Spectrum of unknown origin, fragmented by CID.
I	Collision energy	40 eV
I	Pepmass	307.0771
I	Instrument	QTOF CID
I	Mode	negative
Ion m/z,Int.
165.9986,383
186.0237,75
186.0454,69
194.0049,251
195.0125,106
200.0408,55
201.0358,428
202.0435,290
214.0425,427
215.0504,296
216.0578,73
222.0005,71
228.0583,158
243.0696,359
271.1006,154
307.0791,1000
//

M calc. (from [M-H]-): 307.0771 + 1.0073 = 308.0844 Da
Accurate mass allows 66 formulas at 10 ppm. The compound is C14H14ClFN4O (+1.2 ppm, 9 rings plus double bonds).
Reading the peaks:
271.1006 C14H12FN4O-, loss of hydrogen chloride (ClH)
216.0578 C11H7FN3O-, loss of C3H6ClN
214.0425 C11H5FN3O-, loss of C3H8ClN
195.0125 C9H5ClFN2-, loss of C5H8N2O
194.0049 C9H4ClFN2-, loss of C5H9N2O
The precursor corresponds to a C14H14ClFN4O species with structure NC1CCN(C(=O)c2c[nH]nc2-c2ccc(F)c(Cl)c2)C1.
